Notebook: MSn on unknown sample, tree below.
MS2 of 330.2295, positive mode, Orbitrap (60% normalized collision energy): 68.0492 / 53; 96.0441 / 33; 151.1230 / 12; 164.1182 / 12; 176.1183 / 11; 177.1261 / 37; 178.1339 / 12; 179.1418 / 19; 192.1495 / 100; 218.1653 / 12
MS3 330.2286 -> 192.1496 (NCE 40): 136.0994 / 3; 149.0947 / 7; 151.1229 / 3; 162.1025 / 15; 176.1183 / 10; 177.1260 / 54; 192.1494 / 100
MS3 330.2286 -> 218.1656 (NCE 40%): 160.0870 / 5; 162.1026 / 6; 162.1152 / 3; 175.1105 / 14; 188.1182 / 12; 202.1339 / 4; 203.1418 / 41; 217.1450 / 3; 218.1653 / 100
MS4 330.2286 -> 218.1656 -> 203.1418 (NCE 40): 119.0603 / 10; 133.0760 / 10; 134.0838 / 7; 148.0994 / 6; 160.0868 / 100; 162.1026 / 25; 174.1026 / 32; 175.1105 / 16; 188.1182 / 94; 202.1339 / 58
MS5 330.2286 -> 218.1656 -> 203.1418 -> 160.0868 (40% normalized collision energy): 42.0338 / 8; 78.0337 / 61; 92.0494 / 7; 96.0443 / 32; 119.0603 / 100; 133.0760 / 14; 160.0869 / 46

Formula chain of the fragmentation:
C18H28N5O+ -(C7H10N2O)-> C11H18N3+
C18H28N5O+ -(C5H8N2O)-> C13H20N3+ -(CH3)-> C12H17N3+ -(C3H7)-> C9H10N3+
ADDUCT	[M+H]+
FORMULA	C18H27N5O
SMILES	Cc1nc(N2CCN(Cc3coc(C)n3)CC2)cc(C(C)(C)C)n1
NAME	4-tert-butyl-2-methyl-6-{4-[(2-methyl-1,3-oxazol-4-yl)methyl]piperazin-1-yl}pyrimidine
